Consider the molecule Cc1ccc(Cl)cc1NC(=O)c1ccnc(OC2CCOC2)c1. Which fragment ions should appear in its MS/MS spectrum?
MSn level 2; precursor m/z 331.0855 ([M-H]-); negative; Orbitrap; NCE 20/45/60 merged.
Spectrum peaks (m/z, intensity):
strong (>30%): 331.085 94.029
medium (5-30%): 261.043 243.032 166.006 93.021
weak (<5%): 66.034 41.998
